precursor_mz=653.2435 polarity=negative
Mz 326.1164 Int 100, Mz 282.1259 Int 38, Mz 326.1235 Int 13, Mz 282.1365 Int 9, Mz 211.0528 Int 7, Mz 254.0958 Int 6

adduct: [2M-H]-
formula: C14H21N3O4S
smiles: CNS(=O)(=O)c1ccccc1N1CCN(C(C)C(=O)O)CC1
name: 2-{4-[2-(methylsulfamoyl)phenyl]piperazin-1-yl}propanoic acid
instrument: Bruker timsTOF Pro 2
collision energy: 20/40/60 eV combined
ccs: 240.6
